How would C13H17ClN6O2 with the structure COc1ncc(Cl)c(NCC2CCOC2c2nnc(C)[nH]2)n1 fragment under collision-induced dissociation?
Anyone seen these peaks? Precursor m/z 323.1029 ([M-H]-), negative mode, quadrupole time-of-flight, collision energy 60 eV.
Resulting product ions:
107.0132 999
122.0354 55 C5H4N3O-
122.0722 212 C6H8N3-
125.9869 22 C4HClN3-
142.9891 102
158.0124 289 C5H5ClN3O-
CCS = 174.5
